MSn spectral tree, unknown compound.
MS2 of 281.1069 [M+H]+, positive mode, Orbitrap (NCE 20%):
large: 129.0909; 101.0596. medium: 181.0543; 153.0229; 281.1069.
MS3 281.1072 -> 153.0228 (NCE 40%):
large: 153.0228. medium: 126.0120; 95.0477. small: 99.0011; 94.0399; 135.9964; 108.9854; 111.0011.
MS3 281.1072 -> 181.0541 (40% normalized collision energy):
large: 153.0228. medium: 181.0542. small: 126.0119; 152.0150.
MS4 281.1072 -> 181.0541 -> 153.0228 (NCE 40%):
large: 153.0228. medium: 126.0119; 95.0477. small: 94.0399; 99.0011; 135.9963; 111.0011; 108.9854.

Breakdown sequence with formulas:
C12H17N4O2S+ -(C7H12O2)-> C5H5N4S+
C12H17N4O2S+ -(C5H8O2)-> C7H9N4S+ -(C2H4)-> C5H5N4S+
Which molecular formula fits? C12H16N4O2S. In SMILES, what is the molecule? CCOC(=O)CCC(C)Sc1nc2ncncc2[nH]1.
